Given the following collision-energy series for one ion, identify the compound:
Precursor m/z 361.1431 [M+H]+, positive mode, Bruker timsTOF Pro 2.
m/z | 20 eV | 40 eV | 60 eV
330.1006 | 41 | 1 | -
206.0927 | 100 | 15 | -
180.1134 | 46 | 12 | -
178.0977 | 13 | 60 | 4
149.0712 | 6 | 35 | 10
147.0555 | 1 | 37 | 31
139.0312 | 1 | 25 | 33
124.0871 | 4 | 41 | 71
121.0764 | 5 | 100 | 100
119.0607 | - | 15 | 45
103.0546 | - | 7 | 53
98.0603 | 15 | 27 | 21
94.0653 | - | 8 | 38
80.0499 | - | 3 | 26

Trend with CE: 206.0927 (C10H12N3O2+) dominant early, 121.0764 (C7H9N2+) dominant late.
1. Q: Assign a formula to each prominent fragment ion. 330.1006 C17H17ClN3O2+, 206.0927 C10H12N3O2+, 180.1134 C9H14N3O+, 178.0977 C9H12N3O+, 149.0712 C8H9N2O+, 147.0555 C8H7N2O+, 139.0312 C8H8Cl+, 124.0871 C6H10N3+
2. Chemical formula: C18H21ClN4O2
3. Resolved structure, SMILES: CN1C(=O)CC(C(=O)NCCc2cccc(Cl)c2)C1c1cnn(C)c1
